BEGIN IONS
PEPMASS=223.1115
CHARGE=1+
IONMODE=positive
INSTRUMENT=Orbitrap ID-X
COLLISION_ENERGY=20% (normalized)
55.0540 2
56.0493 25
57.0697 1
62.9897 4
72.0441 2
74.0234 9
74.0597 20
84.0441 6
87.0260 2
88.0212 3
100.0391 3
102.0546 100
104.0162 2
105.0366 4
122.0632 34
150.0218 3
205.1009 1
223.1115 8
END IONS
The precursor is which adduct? [M+H]+
Formula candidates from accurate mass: C6H12F2N6O (+0.7 ppm), C16H14O (-1.1 ppm), C8H18N2O3S (+1.8 ppm), C11H14F4 (+4.8 ppm); 5 CHNOPSFCl formulas within 5 ppm
Which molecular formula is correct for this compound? C8H18N2O3S
Can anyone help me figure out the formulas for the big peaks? 122.0632 C4H12NOS+, 105.0366 C4H9OS+, 102.0546 C4H8NO2+, 84.0441 C4H6NO+, 74.0597 C3H8NO+, 74.0234 C2H4NO2+, 62.9897 CH3OS+, 56.0493 C3H6N+
Is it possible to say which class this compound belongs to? Carboxylic acids and derivatives / Amino acids, peptides, and analogues
What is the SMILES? CCCCS(=N)(=O)CCC(N)C(=O)O
